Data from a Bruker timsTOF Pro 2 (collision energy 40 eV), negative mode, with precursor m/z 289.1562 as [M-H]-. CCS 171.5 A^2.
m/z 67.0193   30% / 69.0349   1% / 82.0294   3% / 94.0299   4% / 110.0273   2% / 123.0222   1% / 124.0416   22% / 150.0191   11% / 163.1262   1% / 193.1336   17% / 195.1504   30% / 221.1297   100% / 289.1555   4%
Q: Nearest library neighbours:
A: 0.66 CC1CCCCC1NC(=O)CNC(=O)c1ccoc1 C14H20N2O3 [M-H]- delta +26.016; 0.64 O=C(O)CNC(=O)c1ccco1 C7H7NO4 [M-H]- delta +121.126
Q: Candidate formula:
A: C16H22N2O3
Q: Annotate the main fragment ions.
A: 221.1297 C12H17N2O2-, 195.1504 C11H19N2O-, 67.0193 C4H3O-
Q: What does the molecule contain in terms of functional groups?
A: amide; furan
Q: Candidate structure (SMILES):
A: CC(NC(=O)CNC(=O)c1ccoc1)C1CC2CCC1C2
